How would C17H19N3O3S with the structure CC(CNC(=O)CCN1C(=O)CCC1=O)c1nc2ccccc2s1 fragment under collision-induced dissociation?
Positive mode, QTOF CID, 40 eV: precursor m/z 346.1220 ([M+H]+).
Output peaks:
**intense (above 30% of base peak)** 154.051 [C7H8NO3+] 126.056 [C6H8NO2+] 112.040 [C5H6NO2+]
**moderate (5-30%)** 84.045 [C4H6NO+] 100.040 [C4H6NO2+] 93.058 [C6H7N+]
**faint (below 5%)** 98.061 [C5H8NO+] 176.053 [C10H10NS+] 193.080 [C10H13N2S+] 161.029 [C9H7NS+]
